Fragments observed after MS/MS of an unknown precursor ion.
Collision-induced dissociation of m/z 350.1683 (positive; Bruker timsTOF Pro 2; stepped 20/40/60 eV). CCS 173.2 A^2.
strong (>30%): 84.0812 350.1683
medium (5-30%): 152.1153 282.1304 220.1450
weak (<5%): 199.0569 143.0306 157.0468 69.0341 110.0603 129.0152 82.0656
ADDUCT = [M+H]+
FORMULA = C18H21F2N3O2
SMILES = O=C(CCCOc1ccc(F)cc1F)N1CCCC(n2cccn2)C1
